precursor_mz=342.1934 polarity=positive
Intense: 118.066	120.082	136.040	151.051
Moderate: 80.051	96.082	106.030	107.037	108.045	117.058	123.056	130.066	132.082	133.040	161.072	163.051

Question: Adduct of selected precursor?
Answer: [M+H]+
Question: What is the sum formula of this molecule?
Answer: C18H23N5O2
Question: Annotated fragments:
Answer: 151.051 C7H7N2O2+; 136.040 C7H6NO2+; 130.066 C9H8N+; 120.082 C8H10N+; 118.066 C8H8N+; 117.058 C8H7N+; 108.045 C6H6NO+; 96.082 C6H10N+
Question: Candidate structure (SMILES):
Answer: CN1CCC(CNC(=O)c2cc(C(N)=O)cn2C)C1c1cccnc1
Question: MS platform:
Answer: Bruker timsTOF Pro 2
Question: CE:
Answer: 60 eV
Question: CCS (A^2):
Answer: 187.6
